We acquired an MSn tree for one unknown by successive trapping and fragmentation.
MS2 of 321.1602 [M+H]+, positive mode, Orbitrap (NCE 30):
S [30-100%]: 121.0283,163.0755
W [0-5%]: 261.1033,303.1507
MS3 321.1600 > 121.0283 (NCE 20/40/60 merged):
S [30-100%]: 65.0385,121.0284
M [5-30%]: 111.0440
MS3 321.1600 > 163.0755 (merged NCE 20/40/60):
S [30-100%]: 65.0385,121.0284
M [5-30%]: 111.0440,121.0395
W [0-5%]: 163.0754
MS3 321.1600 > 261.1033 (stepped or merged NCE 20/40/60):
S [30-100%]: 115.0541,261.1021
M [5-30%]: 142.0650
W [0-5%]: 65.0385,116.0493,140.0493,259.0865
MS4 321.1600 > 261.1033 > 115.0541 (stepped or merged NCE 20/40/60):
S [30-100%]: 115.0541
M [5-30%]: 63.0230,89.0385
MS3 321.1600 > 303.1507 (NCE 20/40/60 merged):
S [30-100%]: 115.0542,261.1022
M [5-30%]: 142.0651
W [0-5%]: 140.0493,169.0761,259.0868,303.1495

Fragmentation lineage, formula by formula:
C20H21N2O2+ -(C13H16N2)-> C7H5O2+
C20H21N2O2+ -(C10H10N2)-> C10H11O2+
C20H21N2O2+ -(C3H8O)-> C17H13N2O+ -(C8H6N2O)-> C9H7+
C20H21N2O2+ -(H2O)-> C20H19N2O+
Elemental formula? C20H20N2O2. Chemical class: Organoheterocyclic compounds > Quinolines and derivatives. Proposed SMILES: Cc1ccc2cccc(NC(=O)c3ccc(OC(C)C)cc3)c2n1.
